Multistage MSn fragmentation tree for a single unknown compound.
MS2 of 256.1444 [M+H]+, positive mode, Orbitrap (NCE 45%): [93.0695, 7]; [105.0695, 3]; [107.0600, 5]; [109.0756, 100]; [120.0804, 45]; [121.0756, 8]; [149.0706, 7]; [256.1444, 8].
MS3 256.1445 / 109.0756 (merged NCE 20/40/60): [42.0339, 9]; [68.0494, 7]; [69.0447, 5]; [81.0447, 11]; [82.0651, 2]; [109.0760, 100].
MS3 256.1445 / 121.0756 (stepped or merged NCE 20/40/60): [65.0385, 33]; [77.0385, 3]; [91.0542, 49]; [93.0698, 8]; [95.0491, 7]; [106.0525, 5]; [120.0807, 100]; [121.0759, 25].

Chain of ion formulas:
C15H18N3O+, minus C9H9NO gives C6H9N2+
C15H18N3O+, minus C8H9NO gives C7H9N2+
Which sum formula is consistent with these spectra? C15H17N3O
Can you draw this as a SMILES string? Cc1ccccc1NC(=O)Cn1ccnc1C1CC1
Which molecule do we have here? 2-(2-cyclopropyl-1H-imidazol-1-yl)-N-(2-methylphenyl)acetamide
